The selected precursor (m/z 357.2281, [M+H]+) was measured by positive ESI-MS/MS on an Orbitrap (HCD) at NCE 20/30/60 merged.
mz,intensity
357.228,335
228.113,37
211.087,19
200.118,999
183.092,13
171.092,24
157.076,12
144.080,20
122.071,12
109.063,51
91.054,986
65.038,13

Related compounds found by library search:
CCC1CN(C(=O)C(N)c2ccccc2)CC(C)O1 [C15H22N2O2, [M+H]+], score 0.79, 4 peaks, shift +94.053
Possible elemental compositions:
C20H28N4O2 (-1.1 ppm), C15H29ClN8 (+1.3 ppm), C13H28N10S (-3.1 ppm); 18 CHNOPSFCl formulas within 5 ppm
Deduce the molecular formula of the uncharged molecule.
C20H28N4O2
Which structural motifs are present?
amide; primary amine; benzene ring; imidazole
Best-matching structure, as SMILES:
CC(NC(=O)C(N)Cc1cn(Cc2ccccc2)cn1)C1CCOCC1
